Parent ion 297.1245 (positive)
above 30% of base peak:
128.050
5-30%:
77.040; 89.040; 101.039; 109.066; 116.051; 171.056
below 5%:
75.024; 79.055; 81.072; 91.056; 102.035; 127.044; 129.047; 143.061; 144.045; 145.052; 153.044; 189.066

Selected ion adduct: [M+H]+. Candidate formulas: C16H21ClO3 (-2.4 ppm), C17H16N2O3 (+3.8 ppm), C8H21N6O2PS (-4.1 ppm), C14H20ClF3O (+5.9 ppm), C22H16O (-9.8 ppm); 34 CHNOPSFCl formulas within 10 ppm. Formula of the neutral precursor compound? C17H16N2O3. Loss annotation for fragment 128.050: C8H11NO3. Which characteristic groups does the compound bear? amide; benzene ring; pyridine; furan. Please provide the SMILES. Cc1ccc(C(C)NC(=O)c2cc(O)nc3ccccc23)o1. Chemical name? 2-hydroxy-N-[1-(5-methylfuran-2-yl)ethyl]quinoline-4-carboxamide. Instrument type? Bruker timsTOF Pro 2. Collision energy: 60 eV.
